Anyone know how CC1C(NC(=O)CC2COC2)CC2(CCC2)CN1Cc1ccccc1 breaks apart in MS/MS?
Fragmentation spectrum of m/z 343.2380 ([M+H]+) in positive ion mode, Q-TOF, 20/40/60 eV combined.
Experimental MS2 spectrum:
ABUNDANT [over 30%] at m/z 343.239 [C21H31N2O2+],91.055 [C7H7+].
LESS ABUNDANT [5 to 30%] at m/z 228.175 [C16H22N+],138.128 [C9H16N+],93.070 [C7H9+].
LOW ABUNDANCE [up to 5%] at m/z 236.165 [C14H22NO2+],206.118 [C12H16NO2+],146.097 [C10H12N+],136.113 [C9H14N+],81.070 [C6H9+],79.055 [C6H7+],77.039 [C6H5+],65.039 [C5H5+].
CCS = 188.2
